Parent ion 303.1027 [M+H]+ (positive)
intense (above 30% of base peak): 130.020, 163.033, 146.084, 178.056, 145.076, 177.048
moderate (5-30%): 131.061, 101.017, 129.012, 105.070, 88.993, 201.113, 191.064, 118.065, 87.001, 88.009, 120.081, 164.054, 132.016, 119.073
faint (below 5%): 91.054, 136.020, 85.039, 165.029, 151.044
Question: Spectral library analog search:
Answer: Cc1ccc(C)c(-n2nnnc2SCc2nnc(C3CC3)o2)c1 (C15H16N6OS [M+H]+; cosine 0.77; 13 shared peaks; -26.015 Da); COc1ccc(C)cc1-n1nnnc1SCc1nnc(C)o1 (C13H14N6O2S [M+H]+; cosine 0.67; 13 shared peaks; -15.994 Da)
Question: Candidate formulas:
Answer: C13H14N6OS (+1.5 ppm), C10H15FN6O2S (-2.3 ppm), C18H11FN4 (-4.5 ppm), C12H19ClN4OS (-4.6 ppm), C15H20F2S2 (-6.7 ppm); 54 CHNOPSFCl formulas within 10 ppm
Question: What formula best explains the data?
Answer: C13H14N6OS
Question: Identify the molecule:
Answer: 1-(3,5-dimethylphenyl)-5-{[(5-methyl-1,3,4-oxadiazol-2-yl)methyl]sulfanyl}-1H-1,2,3,4-tetrazole
Question: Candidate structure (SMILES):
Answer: Cc1cc(C)cc(-n2nnnc2SCc2nnc(C)o2)c1
Question: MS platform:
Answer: Bruker timsTOF Pro 2
Question: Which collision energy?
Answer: 40 eV
Question: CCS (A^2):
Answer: 171.7
